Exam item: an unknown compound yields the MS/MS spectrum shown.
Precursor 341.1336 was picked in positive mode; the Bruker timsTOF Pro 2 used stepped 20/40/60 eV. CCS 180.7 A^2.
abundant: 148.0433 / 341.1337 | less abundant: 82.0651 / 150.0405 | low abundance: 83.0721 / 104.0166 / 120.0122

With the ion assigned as [M+H]+, the free molecule has mass 341.1336 - 1.0073 = 340.1263.
Of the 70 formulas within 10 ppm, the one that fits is C16H21FN2O3S (+1.9 ppm, RDBE 7).
Explained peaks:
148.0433 C5H10NO2S+, loss of C11H12FNO
82.0651 C5H8N+, loss of C11H14FNO3S
Annotation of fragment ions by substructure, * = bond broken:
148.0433 *CN1CCS(=O)(=O)CC1
It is 4-{2-[2-(4-fluorophenyl)pyrrolidin-1-yl]-2-oxoethyl}-1lambda6-thiomorpholine-1,1-dione, C16H21FN2O3S; SMILES string O=C(CN1CCS(=O)(=O)CC1)N1CCCC1c1ccc(F)cc1.
